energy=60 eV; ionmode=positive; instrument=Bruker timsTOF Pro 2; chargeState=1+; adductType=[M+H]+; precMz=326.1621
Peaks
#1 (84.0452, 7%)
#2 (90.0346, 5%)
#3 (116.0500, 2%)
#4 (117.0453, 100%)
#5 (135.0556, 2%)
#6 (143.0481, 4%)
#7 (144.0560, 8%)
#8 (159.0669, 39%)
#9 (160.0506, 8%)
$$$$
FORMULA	C17H19N5O2
SMILES	CC(C)(C)N1CC(c2nc(-c3nccc4[nH]ccc34)no2)CC1=O
NAME	1-tert-butyl-4-(3-{1H-pyrrolo[3,2-c]pyridin-4-yl}-1,2,4-oxadiazol-5-yl)pyrrolidin-2-one
